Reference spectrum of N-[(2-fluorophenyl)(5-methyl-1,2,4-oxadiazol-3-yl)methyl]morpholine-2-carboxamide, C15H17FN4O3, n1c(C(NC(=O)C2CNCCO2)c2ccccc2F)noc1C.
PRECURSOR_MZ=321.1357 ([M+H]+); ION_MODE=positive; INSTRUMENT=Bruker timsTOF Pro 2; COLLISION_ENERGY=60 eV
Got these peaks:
86.0608:28[C4H8NO+] 95.0296:16[C6H4F+] 97.0454:5[C6H6F+] 120.0374:100 122.0404:14[C7H5FN+] 124.0565:13[C7H7FN+] 149.0514:26[C8H6FN2+] 150.0354:66[C8H5FNO+]
